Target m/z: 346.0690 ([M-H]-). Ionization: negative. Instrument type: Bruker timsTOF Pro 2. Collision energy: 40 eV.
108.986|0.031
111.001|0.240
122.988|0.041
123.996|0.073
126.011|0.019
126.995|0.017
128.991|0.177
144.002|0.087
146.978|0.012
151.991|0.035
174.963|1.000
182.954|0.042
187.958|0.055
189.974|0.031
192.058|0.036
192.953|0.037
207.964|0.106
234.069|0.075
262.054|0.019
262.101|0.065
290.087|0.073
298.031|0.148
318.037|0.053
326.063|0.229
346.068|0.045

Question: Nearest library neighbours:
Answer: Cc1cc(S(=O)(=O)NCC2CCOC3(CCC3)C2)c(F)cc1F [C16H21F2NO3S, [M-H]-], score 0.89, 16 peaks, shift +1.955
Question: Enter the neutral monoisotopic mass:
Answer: 347.0758
Question: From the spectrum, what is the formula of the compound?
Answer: C15H19ClFNO3S
Question: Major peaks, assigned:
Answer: 326.063 C15H17ClNO3S-, 298.031 C13H13ClNO3S-, 174.963 C6H4ClO2S-, 128.991 C6H3ClF-, 111.001 C6H4Cl-
Question: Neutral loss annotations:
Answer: FH (hydrogen fluoride) to 326.063
Question: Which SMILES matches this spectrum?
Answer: O=S(=O)(NCC1CCOC2(CCC2)C1)c1ccc(Cl)cc1F
Question: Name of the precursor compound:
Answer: 4-chloro-2-fluoro-N-({5-oxaspiro[3.5]nonan-8-yl}methyl)benzene-1-sulfonamide
